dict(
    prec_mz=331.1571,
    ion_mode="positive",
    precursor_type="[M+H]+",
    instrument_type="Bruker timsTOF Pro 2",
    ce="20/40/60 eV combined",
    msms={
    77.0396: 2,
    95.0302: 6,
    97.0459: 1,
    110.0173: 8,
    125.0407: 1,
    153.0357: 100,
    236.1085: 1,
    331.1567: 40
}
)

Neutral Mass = 330.1492
Precursor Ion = C17H20FN4O2+
Fragments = 153.0357 C8H6FO2+, 95.0302 C6H4F+
Formula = C17H19FN4O2
Rdbe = 10
Groups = amide, methoxy, aniline nitrogen, benzene ring, piperidine, aryl fluoride
Name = N-[1-(2-fluoro-4-methoxybenzoyl)piperidin-4-yl]pyridazin-3-amine
Smiles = COc1ccc(C(=O)N2CCC(Nc3cccnn3)CC2)c(F)c1
